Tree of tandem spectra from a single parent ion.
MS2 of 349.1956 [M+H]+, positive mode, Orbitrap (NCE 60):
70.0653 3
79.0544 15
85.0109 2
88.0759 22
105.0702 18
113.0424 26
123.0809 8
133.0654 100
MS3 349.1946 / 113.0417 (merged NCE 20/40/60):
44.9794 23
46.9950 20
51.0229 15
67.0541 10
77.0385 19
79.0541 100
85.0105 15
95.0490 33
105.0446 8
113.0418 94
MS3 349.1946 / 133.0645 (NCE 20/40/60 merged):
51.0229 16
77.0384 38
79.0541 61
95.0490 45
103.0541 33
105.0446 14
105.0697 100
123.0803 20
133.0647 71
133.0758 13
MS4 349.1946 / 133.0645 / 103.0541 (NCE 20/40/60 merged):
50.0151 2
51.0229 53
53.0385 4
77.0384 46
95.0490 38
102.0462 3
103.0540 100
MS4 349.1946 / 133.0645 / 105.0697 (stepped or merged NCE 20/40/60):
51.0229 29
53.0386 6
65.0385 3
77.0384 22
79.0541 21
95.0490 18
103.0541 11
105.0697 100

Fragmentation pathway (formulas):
C19H29N2O2S+, minus C13H20N2O2 gives C6H9S+
C19H29N2O2S+, minus C10H20N2OS gives C9H9O+, minus CH2O gives C8H7+
C19H29N2O2S+, minus C10H20N2OS gives C9H9O+, minus CO gives C8H9+
formula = C19H28N2O2S
smiles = Cc1ccc(C)c(C(=O)NCC2(N3CCOCC3)CCSCC2)c1
